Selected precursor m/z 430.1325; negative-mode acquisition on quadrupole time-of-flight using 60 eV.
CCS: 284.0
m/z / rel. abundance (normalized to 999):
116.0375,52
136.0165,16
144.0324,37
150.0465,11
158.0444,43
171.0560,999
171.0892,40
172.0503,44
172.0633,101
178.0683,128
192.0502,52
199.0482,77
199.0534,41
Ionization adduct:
[M+Cl]-
Neutral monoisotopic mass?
395.1645
What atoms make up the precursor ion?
C22H22ClFN3O3-
Which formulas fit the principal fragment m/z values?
178.0683 C10H9FNO-, 171.0560 C10H7N2O-
Interpret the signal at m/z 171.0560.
C10H7N2O-
How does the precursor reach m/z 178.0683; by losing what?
C12H13ClN2O2
Empirical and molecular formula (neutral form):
C22H22FN3O3
Ring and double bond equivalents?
13
Which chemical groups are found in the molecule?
amide, methoxy, benzene ring, pyrrolidine, pyrimidine, aryl fluoride
Compound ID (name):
2-{3-[2-(3-fluoro-4-methoxyphenyl)pyrrolidin-1-yl]-3-oxopropyl}-3,4-dihydroquinazolin-4-one
Structure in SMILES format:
COc1ccc(C2CCCN2C(=O)CCc2nc3ccccc3c(=O)[nH]2)cc1F
